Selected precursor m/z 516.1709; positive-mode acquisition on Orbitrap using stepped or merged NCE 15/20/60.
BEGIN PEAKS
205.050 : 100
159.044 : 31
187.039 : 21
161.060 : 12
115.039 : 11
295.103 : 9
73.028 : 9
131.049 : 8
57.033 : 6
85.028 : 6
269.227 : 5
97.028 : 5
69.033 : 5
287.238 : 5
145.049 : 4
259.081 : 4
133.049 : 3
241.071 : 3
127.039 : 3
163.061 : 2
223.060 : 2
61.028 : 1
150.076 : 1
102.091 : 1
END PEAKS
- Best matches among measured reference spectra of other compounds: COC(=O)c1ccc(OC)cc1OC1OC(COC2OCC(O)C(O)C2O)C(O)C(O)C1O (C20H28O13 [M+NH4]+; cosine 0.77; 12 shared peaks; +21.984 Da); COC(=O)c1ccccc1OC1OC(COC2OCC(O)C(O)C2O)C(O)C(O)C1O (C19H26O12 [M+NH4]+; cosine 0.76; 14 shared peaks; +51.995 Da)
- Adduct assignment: [M+NH4]+
- What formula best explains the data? C22H26O13
- The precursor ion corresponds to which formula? C22H30NO13+
- Which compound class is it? Carbohydrates and carbohydrate conjugates
- Assigned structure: c1(O)c(C(=O)O)cc(OC2OC(COC3OCC(O)C(O)C3O)C(O)C(O)C2O)c2ccccc12
